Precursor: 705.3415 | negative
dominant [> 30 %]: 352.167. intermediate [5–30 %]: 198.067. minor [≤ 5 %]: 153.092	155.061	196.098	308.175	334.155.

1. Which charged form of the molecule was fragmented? [2M-H]-
2. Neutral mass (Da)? 353.1739
3. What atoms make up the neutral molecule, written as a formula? C20H23N3O3
4. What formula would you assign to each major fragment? 352.167 C20H22N3O3-, 308.175 C19H22N3O-, 198.067 C11H8N3O-, 155.061 C10H7N2-
5. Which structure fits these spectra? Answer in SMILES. O=C(NC1CCCCCCC1C(=O)O)c1cnc(-c2ccccc2)nc1
6. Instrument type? Bruker timsTOF Pro 2
7. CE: 60 eV
8. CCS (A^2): 271.2
